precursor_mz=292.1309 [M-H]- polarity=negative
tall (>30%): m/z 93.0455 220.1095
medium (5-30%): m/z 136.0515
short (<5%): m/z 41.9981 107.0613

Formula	C14H19N3O4
Precursor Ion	C14H18N3O4-
Smiles	N(CCC(=O)O)(CC1CCCO1)C(=O)c1cc(C)ncn1
Instrument	Orbitrap ID-X
Collision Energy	30% (normalized)
